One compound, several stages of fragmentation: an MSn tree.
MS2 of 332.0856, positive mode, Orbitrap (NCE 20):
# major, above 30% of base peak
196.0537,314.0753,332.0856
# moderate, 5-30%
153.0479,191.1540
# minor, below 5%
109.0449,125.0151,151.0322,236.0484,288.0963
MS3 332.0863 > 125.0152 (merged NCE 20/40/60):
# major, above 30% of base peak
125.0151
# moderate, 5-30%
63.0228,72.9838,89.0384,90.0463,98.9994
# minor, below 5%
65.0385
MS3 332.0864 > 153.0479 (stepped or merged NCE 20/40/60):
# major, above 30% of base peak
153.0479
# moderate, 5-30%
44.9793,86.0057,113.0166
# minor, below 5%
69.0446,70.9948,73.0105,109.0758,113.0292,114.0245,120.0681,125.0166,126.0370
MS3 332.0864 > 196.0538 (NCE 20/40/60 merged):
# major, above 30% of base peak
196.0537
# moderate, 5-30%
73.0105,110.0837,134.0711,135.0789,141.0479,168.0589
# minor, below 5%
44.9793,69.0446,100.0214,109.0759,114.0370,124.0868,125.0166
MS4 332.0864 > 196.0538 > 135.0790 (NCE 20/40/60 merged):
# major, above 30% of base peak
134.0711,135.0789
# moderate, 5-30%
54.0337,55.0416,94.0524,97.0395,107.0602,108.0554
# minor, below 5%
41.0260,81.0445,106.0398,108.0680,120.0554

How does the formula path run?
C16H15FN3O2S+ -(C9H6FNO2)-> C7H9N2S+
C16H15FN3O2S+ -(C8H5FO)-> C8H10N3OS+
Q: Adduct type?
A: [M+H]+
Q: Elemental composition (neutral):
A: C16H14FN3O2S
Q: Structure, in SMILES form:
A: Cc1nc2scc(C)n2c(=O)c1NC(=O)Cc1ccc(F)cc1
